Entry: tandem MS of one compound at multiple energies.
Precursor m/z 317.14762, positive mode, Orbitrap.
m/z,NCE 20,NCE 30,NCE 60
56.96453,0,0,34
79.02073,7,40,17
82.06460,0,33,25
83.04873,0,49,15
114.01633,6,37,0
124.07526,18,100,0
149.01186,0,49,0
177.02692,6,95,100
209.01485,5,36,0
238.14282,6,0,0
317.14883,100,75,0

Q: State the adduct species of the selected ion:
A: [M+Na]+
Q: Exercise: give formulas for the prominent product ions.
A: 124.07526 C7H10NO+, 83.04873 C5H7O+, 82.06460 C5H8N+
Q: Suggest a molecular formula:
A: C15H22N2O4
Q: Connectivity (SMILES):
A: C(OCC)C(=O)N1CC(OC)CC1COc1cccnc1
